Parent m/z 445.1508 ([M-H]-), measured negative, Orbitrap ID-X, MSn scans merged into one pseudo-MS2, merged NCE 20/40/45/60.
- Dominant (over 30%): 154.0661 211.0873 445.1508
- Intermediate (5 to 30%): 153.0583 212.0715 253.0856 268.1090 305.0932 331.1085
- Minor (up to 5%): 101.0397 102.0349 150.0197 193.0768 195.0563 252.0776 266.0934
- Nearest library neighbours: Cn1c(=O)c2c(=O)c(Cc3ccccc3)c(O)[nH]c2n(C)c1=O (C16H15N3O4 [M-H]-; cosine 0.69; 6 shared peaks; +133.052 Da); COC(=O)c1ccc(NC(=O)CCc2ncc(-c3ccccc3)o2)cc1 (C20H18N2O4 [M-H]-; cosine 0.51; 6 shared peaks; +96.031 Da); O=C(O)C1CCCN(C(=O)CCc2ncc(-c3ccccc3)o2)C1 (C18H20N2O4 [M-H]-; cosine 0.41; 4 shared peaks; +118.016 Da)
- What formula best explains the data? C24H22N4O5
- Annotated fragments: 268.1090 C15H14N3O2-; 266.0934 C15H12N3O2-; 252.0776 C14H10N3O2-; 102.0349 C7H4N-
- What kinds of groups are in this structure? amide, benzene ring, pyrimidine
- Best-matching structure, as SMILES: Cn1c(=O)c2cc(C(=O)Nc3ccc4c(c3)OCCO4)n(Cc3ccccc3)c2n(C)c1=O
